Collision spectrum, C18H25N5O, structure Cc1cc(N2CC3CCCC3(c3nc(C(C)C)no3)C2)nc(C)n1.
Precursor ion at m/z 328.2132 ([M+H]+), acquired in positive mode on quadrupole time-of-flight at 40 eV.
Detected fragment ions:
[124.0879]=6.0; [136.0879]=19.3; [189.1277]=3.6; [216.1502]=55.6; [243.1613]=10.5; [244.1535]=3.5; [286.1668]=100.0; [328.2144]=5.7
